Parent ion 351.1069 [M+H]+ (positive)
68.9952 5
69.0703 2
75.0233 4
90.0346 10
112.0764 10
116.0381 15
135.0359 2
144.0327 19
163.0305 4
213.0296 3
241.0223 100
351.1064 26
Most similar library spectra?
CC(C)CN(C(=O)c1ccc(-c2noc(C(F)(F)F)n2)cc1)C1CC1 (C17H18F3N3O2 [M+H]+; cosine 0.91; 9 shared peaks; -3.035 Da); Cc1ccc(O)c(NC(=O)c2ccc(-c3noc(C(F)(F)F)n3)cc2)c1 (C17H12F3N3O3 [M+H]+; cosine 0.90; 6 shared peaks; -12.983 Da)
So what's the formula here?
C16H13F3N4O2
Which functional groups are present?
benzene ring, trifluoromethyl
Resolved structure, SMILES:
FC(F)(F)c1nc(-c2ccc(-c3nc(C4CCCC4)no3)cc2)no1
Instrument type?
Bruker timsTOF Pro 2
Energy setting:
stepped 20/40/60 eV
CCS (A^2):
184.3
